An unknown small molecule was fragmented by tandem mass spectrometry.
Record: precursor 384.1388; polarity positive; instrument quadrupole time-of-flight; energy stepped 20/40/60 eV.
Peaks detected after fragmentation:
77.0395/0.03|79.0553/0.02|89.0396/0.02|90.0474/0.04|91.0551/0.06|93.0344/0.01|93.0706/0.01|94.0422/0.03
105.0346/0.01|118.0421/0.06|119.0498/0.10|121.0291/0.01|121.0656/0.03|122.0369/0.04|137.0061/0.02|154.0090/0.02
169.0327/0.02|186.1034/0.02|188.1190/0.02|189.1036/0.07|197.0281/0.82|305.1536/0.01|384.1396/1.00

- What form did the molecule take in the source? [M+H]+
- The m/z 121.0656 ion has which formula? C8H9O+
- What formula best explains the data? C20H21N3O3S
- Hydrogen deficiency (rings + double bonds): 12
- Top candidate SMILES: Cc1ccccc1-c1cc(NC(=O)c2ccc(C)c(S(C)(=O)=O)c2)n(C)n1
